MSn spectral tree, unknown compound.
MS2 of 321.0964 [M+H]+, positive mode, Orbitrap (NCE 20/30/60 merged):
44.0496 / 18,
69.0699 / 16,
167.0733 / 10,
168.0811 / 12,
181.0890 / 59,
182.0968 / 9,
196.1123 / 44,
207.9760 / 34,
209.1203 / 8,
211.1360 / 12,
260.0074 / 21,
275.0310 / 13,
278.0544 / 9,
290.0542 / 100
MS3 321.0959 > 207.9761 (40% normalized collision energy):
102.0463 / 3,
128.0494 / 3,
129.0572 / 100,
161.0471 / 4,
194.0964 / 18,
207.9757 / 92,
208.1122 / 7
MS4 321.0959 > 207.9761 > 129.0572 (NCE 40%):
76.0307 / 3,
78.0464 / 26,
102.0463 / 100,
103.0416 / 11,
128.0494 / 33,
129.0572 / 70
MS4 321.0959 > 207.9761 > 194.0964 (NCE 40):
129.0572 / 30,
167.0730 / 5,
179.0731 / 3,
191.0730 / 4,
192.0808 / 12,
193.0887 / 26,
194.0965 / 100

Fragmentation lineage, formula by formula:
C16H22BrN2+ -(C7H15N)-> C9H7BrN+
formula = C16H21BrN2
np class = Alkaloids / Tryptophan alkaloids
smiles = c1cc(Br)cc2[nH]c(C(C)(C)C=C)c(CCNC)c12
name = desformylflustrabromine
main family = Flustridae
